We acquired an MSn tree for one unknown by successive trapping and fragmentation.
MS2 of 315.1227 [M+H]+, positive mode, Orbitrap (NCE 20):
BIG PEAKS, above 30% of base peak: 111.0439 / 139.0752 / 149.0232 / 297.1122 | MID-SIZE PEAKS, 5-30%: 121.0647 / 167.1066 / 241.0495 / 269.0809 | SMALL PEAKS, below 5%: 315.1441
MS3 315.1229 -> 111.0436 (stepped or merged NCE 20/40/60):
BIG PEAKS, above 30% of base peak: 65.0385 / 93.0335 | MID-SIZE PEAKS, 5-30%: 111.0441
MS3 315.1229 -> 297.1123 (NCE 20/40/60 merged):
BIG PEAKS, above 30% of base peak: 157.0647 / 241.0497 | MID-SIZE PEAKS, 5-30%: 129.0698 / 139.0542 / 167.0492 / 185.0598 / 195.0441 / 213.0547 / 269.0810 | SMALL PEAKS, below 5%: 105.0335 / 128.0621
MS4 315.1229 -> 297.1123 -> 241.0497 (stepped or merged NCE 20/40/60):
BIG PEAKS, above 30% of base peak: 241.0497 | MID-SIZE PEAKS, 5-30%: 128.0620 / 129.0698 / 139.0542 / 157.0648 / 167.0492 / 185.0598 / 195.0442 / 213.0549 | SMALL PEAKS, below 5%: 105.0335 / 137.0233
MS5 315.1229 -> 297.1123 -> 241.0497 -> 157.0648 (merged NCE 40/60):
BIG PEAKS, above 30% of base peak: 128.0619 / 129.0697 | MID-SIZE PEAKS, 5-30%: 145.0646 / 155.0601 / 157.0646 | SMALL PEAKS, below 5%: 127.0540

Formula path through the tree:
C18H19O5+ -(H2O)-> C18H17O4+ -(C4H8)-> C14H9O4+ -(C3O3)-> C11H9O+
Empirical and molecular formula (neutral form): C18H18O5
Proposed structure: c1ccc(C(=O)O)c(C(=O)c2ccc(OCC)c(OCC)c2)c1
